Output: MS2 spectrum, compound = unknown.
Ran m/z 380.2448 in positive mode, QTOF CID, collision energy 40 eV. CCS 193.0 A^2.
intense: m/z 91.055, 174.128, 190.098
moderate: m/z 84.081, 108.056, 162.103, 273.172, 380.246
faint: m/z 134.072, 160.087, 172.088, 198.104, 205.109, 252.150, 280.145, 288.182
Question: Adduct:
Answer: [M+H]+
Question: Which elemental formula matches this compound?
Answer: C22H29N5O
Question: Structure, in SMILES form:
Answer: O=C(NC1CCCN(Cc2ccccc2)C1)C1CCN(c2cnccn2)CC1
